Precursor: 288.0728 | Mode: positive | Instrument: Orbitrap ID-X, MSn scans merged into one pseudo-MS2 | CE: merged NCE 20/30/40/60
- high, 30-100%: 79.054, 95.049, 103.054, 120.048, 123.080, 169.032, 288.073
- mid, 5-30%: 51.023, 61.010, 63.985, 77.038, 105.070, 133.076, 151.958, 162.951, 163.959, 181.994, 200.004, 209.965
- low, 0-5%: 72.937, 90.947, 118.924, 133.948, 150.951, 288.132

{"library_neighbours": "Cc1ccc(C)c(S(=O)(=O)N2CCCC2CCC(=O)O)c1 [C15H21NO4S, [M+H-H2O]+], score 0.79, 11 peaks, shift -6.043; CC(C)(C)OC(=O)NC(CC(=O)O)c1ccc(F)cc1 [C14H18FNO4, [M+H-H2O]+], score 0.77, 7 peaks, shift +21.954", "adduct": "[M+H]+", "candidate_formulas": "C12H17NO3S2 (+1.9 ppm), C11H13NO8 (+4.9 ppm), C13H10FN5S (+5.0 ppm); 20 CHNOPSFCl formulas within 5 ppm", "formula": "C12H17NO3S2", "rdbe": "5", "smiles": "CCc1cccc(S(=O)(=O)N=S2(=O)CCCC2)c1"}
